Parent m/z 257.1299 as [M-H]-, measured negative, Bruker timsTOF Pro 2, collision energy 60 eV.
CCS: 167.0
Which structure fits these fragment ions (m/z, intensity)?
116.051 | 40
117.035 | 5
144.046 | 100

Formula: C15H18N2O2
Fragments: 144.046 C9H6NO-, 116.051 C8H6N-
Rdbe: 8
Smiles: CC(C)(C)CNC(=O)c1cc2ccccc2c(=O)[nH]1
Name: N-(2,2-dimethylpropyl)-1-oxo-1,2-dihydroisoquinoline-3-carboxamide
